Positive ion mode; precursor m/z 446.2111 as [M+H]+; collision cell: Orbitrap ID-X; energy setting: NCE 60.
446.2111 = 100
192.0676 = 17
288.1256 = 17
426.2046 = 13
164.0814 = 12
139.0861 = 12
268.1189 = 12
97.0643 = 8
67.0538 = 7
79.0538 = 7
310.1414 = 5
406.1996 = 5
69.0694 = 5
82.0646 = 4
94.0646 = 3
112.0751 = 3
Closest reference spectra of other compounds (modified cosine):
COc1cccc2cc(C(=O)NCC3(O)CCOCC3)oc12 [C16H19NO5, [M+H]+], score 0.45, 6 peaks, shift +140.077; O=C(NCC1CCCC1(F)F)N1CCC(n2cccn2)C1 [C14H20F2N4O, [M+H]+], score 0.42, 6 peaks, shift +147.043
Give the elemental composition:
C21H25F2N7O2
Any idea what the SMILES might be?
Nc1cc(C(F)F)c(-c2nc(N3C4CCC3COC4)nc(N3C4CCC3COC4)n2)cn1
